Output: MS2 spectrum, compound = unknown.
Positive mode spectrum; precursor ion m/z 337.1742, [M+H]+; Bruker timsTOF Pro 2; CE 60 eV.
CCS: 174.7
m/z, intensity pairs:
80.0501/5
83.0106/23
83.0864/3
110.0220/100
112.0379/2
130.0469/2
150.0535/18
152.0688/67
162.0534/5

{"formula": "C15H23F3N2O3", "smiles": "O=C(O)CN(C(=O)C1CCN(CC(F)(F)F)C1)C1CCCCC1"}
